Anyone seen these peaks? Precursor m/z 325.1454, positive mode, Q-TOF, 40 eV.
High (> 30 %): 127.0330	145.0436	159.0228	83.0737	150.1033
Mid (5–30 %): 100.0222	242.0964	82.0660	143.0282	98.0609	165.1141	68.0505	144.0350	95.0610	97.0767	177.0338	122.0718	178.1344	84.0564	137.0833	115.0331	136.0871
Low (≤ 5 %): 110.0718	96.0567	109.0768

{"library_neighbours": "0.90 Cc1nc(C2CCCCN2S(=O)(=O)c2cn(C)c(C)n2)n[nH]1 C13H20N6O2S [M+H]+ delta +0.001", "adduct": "[M+H]+", "formula": "C13H20N6O2S", "fragments": "242.0964 C10H16N3O2S+, 165.1141 C8H13N4+, 150.1033 C8H12N3+, 143.0282 C5H7N2OS+, 100.0222 C4H6NS+, 83.0737 C5H9N+, 82.0660 C5H8N+, 68.0505 C4H6N+", "rdbe": "7", "smiles": "CCn1cnc(S(=O)(=O)N2CCCCC2c2n[nH]c(C)n2)c1"}
